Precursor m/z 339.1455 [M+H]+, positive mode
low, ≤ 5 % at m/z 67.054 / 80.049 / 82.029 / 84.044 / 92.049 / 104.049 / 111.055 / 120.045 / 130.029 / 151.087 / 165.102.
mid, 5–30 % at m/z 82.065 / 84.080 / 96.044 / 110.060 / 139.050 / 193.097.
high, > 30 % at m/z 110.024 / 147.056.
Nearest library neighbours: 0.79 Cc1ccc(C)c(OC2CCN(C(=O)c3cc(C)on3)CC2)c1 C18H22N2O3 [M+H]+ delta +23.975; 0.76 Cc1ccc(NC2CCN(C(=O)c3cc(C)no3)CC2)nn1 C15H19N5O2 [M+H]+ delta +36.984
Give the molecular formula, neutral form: C18H18N4O3
What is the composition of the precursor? C18H19N4O3+
Top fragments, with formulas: 147.056 C8H7N2O+, 139.050 C6H7N2O2+, 110.024 C5H4NO2+
Single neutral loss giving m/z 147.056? C10H12N2O2
Can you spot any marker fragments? 84.080 = tetrahydropyridinium (piperidine type)
Proposed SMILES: C1CC(n2cnc3ccccc3c2=O)CCN1C(=O)c1cc(C)on1
MS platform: Bruker timsTOF Pro 2
Which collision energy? 40 eV
Collision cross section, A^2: 177.4
